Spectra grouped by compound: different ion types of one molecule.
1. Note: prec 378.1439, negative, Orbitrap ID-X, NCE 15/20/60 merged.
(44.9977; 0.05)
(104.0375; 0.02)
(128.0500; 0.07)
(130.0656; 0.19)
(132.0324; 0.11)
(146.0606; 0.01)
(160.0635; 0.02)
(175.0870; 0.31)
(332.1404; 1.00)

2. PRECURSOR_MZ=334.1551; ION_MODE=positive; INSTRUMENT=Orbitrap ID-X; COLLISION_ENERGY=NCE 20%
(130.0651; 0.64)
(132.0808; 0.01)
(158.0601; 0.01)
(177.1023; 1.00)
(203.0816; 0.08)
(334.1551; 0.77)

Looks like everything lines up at 333.1457 from 378.1439 as [M+HCOO]-, 333.1478 from 334.1551 as [M+H]+ neutral.
- what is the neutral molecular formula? C20H19N3O2
- Main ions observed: from the [M+H]+ precursor, 203.0816 C11H11N2O2+; 177.1023 C10H13N2O+; 130.0651 C9H8N+
- SMILES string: CC(C)c1nc2cc(NC(=O)Cc3c[nH]c4ccccc34)ccc2o1
